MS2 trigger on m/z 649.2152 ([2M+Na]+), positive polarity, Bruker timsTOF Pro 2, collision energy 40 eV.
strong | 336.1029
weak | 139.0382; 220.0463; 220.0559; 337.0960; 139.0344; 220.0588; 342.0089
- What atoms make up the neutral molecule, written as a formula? C15H17F2NO4
- Double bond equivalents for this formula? 7
- So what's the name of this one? 3-{N-[(2,3-difluorophenyl)methyl]-1-(oxolan-2-yl)formamido}propanoic acid
- What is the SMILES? c1(CN(CCC(=O)O)C(=O)C2CCCO2)cccc(F)c1F
